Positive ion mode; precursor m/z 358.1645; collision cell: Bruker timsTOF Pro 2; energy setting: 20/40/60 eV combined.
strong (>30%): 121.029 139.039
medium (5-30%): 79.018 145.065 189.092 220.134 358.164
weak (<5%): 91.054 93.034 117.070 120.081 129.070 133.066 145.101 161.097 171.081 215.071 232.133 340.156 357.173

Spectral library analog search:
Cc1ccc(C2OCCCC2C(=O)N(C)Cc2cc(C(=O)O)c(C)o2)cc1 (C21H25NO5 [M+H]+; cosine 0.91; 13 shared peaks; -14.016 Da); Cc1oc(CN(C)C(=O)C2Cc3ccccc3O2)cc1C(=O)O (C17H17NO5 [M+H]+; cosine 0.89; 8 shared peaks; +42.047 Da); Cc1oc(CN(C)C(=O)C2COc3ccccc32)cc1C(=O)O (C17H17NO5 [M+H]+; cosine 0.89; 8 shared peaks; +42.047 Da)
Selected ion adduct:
[M+H]+
Which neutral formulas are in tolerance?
C20H23NO5 (-1.1 ppm), C13H20FN7O4 (+3.2 ppm), C8H20F5N7O3 (+6.8 ppm); 58 CHNOPSFCl formulas within 10 ppm
Which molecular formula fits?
C20H23NO5
What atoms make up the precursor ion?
C20H24NO5+
Any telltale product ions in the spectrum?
91.054 = benzyl/tropylium
In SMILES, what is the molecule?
Cc1oc(CN(C)C(=O)C2CCCOC2c2ccccc2)cc1C(=O)O
